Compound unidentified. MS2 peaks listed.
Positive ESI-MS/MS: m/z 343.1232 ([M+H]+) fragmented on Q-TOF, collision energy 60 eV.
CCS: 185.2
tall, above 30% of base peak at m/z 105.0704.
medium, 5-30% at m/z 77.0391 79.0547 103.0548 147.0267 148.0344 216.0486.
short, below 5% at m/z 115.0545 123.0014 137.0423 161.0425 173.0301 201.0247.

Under [M+H]+, neutral M equals 343.1232 - 1.0073 = 342.1159 Da.
Tolerance 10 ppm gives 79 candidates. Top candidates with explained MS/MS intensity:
C14H19FN4O3S -0.8 ppm, 100%
C15H23N2O3PS -2.3 ppm, 100%
C17H18N4O2S +2.6 ppm, 100%
C12H19ClN8S +5.1 ppm, 100%
Fragment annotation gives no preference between C17H18N4O2S and C12H19ClN8S; C17H18N4O2S is the formula (+2.6 ppm, RDBE 11).
Here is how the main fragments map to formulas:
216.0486 C12H10NOS+, loss of C5H9N3O
173.0301 C10H7NS+, loss of C7H12N3O2
105.0704 C8H9+, loss of C9H10N4O2S
103.0548 C8H7+, loss of C9H12N4O2S
79.0547 C6H7+, loss of C11H12N4O2S
77.0391 C6H5+, loss of C11H14N4O2S; phenyl
Putative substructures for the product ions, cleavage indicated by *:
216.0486 *C(=O)c1csc(Cc2ccc(C)cc2)n1
173.0301 *c1ccc(Cc2nc(*)cs2)cc1
105.0704 *Cc1ccc(C)cc1
103.0548 *Cc1ccc(C)cc1
It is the C17H18N4O2S compound drawn as Cc1ccc(Cc2nc(C(=O)NC(C)(C)c3ncon3)cs2)cc1.
